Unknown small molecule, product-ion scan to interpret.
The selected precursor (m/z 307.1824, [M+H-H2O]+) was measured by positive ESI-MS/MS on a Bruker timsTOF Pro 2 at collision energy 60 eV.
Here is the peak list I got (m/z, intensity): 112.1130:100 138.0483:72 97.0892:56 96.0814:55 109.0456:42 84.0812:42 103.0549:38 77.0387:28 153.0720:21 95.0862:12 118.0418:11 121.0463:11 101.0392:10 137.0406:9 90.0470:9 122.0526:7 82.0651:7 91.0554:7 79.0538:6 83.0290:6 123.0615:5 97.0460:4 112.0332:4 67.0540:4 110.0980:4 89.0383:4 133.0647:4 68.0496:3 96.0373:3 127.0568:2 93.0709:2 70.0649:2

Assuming [M+H-H2O]+, what neutral mass results? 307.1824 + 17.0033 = 324.1857 Da.
Formula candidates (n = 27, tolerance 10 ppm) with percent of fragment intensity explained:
C10H25FN8OS +0.3 ppm, 73%
C17H25FN2O3 +2.4 ppm, 100%
C11H26FN6O2P +5.6 ppm, 88%
C20H24N2O2 +5.9 ppm, 86%
C10H22F2N8O2 +7.1 ppm, 88%
Consensus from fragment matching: C17H25FN2O3 (+2.4 ppm error, RDBE 6).
Breaking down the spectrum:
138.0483 C8H7FO+, loss of C9H17N2O
112.1130 C7H14N+, loss of C10H10FNO2
109.0456 C7H6F+, loss of C10H18N2O2; fluorobenzyl
97.0892 C6H11N+, loss of C11H13FNO2
96.0814 C6H10N+, loss of C11H14FNO2
Give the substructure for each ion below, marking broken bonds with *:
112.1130 *N1CCCC1C(*)(C)C
Note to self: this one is CC(C)(O)C1CCCN1C(=O)NC(C)c1ccc(F)c(OC)c1, C17H25FN2O3.
